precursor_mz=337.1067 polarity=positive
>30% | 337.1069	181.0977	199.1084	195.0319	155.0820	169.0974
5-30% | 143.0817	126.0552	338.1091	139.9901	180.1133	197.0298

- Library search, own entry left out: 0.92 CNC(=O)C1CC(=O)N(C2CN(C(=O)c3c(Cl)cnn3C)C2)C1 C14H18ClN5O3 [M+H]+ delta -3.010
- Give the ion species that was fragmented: [M+H]+
- Possible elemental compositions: C15H17ClN4O3 (+1.5 ppm), C15H19F3O3S (-3.8 ppm), C13H21FN2O3S2 (+4.9 ppm), C10H17ClF4N4O2 (+5.4 ppm); 92 CHNOPSFCl formulas within 10 ppm
- What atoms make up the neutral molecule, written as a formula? C15H17ClN4O3
- Write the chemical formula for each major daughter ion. 195.0319 C9H8ClN2O+, 181.0977 C9H13N2O2+, 180.1133 C9H14N3O+, 169.0974 C8H13N2O2+, 155.0820 C7H11N2O2+, 143.0817 C6H11N2O2+, 139.9901 C6H3ClNO+, 126.0552 C6H8NO2+
- What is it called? 1-[1-(5-chloropyridine-3-carbonyl)azetidin-3-yl]-N-methyl-5-oxopyrrolidine-3-carboxamide
- SMILES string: CNC(=O)C1CC(=O)N(C2CN(C(=O)c3cncc(Cl)c3)C2)C1
- MS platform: Bruker timsTOF Pro 2
- CE: 20 eV
- CCS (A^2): 175.1
